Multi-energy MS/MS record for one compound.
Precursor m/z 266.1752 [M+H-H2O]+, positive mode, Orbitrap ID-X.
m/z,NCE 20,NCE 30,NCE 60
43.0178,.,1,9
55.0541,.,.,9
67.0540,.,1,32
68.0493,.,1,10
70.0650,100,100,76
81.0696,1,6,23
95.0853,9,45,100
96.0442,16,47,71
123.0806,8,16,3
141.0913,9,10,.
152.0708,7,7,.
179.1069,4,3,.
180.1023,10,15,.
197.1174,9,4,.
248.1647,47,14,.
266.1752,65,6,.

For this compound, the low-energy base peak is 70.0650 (C4H8N+) and the high-energy base peak is 95.0853 (C7H11+).
FRAGMENTS: 248.1647 C15H22NO2+, 180.1023 C10H14NO2+, 141.0913 C8H13O2+, 123.0806 C8H11O+, 96.0442 C5H6NO+, 95.0853 C7H11+, 81.0696 C6H9+, 70.0650 C4H8N+
FORMULA: C15H25NO4
CLASS: Carbonyl compounds
SMILES: C(CCCC(O)C(C)O)C(=O)C(C)C(=O)N1C=CCC1
